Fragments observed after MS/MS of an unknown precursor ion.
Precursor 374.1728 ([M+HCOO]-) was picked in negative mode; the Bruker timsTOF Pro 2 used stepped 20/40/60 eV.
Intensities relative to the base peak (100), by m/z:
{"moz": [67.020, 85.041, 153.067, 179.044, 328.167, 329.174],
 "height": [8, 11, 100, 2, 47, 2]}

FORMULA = C18H23N3O3
NAME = N-(2-{[(4-phenylbutan-2-yl)carbamoyl]amino}ethyl)furan-2-carboxamide
SMILES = CC(CCc1ccccc1)NC(=O)NCCNC(=O)c1ccco1
